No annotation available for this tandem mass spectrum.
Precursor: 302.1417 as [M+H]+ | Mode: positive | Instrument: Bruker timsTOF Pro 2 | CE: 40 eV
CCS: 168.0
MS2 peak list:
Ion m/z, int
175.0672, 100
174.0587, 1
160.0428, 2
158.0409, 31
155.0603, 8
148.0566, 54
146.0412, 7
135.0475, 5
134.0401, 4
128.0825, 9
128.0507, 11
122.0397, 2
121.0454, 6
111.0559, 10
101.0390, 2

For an [M+H]+ ion, the uncharged species has mass 302.1417 - 1.0073 = 301.1344 Da.
Within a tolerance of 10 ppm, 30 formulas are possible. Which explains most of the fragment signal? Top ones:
C14H23NO4S -1.2 ppm, 82%
C9H24ClN5O2S +1.7 ppm, 85%
C15H16FN5O +1.8 ppm, 96%
C8H24N5O3PS +2.2 ppm, 93%
C10H19N7O2S +7.7 ppm, 93%
Going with C15H16FN5O here - most fragments fit it, +1.8 ppm off, RDBE 10.
My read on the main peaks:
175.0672 C10H8FN2+, loss of C5H9N3O
158.0409 C10H5FN+, loss of C5H12N4O
155.0603 C10H7N2+, loss of C5H10FN3O
146.0412 C9H5FN+, loss of C6H12N4O
128.0825 C5H10N3O+, loss of C10H7FN2
111.0559 C5H7N2O+, loss of C10H10FN3
Proposed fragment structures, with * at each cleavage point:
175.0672 *Cc1c[nH]nc1-c1ccccc1F
155.0603 *Cc1c[nH]nc1-c1ccccc1*
128.0825 *Nc1nnc(CCC)o1
111.0559 *c1nnc(CCC)o1
Hence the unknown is CCCc1nnc(NCc2c[nH]nc2-c2ccccc2F)o1, corresponding to C15H16FN5O.
